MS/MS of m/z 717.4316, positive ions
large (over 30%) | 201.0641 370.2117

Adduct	[2M+Na]+
Formula	C19H29N3O3
Rdbe	7
Groups	urea, pyridine
Smiles	Cc1ccc(CNC(=O)N2CC3(CCOCC3)C2C(C)C)c(=O)n1C
Instrument	Bruker timsTOF Pro 2
Collision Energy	60 eV
Ccs	274.9
